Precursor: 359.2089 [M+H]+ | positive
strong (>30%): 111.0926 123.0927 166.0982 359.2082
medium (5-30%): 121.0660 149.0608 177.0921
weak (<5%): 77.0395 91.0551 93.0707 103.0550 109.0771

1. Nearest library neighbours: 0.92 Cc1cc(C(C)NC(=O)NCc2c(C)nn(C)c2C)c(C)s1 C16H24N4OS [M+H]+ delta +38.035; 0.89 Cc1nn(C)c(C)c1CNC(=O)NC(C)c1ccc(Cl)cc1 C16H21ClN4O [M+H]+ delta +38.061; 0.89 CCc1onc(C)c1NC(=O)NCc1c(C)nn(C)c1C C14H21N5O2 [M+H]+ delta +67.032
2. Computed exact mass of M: 358.2005
3. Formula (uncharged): C19H26N4O3
4. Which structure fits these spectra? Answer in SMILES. C1(NC(=O)NCc2c(C)nn(C)c2C)CCOc2ccc(OCC)cc21
5. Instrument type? Bruker timsTOF Pro 2
6. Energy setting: 20/40/60 eV combined
7. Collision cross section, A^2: 176.9
